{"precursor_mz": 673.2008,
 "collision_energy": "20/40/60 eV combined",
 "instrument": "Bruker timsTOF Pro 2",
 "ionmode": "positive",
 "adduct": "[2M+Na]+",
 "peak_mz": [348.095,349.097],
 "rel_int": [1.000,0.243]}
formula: C15H17F2N3OS
smiles: c1nc(CCNC(=O)NCCc2cc(F)cc(F)c2)sc1C
